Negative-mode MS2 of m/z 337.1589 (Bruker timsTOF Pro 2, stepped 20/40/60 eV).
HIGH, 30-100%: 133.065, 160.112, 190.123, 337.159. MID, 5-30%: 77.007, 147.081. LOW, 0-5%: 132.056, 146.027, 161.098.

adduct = [M-H]-
neutral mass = 338.1664
precursor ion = C17H25N2O3S-
fragments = 190.123 C12H16NO-, 160.112 C11H14N-, 133.065 C9H9O-
formula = C17H26N2O3S
rdbe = 6
groups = urea; benzene ring; morpholine
smiles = CCc1ccc(C2CN(C(=O)NC(C)CS(C)=O)CCO2)cc1
name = 2-(4-ethylphenyl)-N-(1-methanesulfinylpropan-2-yl)morpholine-4-carboxamide
